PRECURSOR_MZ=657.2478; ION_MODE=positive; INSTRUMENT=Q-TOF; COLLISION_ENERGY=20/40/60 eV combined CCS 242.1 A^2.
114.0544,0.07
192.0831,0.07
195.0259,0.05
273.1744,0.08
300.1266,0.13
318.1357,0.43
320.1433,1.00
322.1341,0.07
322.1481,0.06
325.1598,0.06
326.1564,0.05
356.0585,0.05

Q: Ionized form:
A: [2M+Na]+
Q: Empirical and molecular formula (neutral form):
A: C15H16FN5O2
Q: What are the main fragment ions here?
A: 114.0544 C5H8NO2+
Q: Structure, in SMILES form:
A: Cn1ncc(C(=O)NC2CCN(Cc3ccc(F)cc3)C2=O)n1
